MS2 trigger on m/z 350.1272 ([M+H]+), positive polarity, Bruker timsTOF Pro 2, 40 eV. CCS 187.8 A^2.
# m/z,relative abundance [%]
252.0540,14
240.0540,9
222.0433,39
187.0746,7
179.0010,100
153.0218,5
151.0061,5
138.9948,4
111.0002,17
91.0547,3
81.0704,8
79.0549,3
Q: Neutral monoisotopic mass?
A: 349.1193
Q: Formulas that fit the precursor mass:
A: C17H20ClN3O3 (+1.7 ppm), C15H16F5N3O (-4.1 ppm), C18H23NO2S2 (+8.3 ppm); 83 CHNOPSFCl formulas within 10 ppm
Q: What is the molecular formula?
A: C17H20ClN3O3
Q: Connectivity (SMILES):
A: Clc1cccc(-c2nnc(N3CCOC4(CCOCC4)CC3)o2)c1
